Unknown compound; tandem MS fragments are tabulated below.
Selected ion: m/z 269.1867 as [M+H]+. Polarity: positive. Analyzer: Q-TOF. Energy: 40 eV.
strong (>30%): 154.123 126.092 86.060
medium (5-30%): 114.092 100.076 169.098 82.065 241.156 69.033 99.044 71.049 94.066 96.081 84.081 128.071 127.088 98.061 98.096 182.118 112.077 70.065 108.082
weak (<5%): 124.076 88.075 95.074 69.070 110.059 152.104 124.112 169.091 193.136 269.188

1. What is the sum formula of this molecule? C14H24N2O3
2. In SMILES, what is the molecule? CC1C(N2CCOCC2)CCN1C(=O)C1(C)COC1
